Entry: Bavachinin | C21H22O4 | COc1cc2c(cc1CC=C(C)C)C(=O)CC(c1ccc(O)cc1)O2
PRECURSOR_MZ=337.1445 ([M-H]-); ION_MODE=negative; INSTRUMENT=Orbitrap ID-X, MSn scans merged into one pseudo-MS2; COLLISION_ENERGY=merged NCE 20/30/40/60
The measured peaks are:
MZ = { 65.039, 91.055, 92.027, 93.034, 117.034, 119.050, 120.022, 133.029, 237.055, 269.081, 337.143 };
intensity = { 2, 2, 6, 10, 2, 100, 6, 3, 2, 16, 21 };
label = ["C5H5-", "C7H7-", "C6H4O-", "C6H5O-", "C8H5O-", "C8H7O-", "C7H4O2-", "C8H5O2-", "C15H9O3-", "C16H13O4-", "C21H21O4-"]
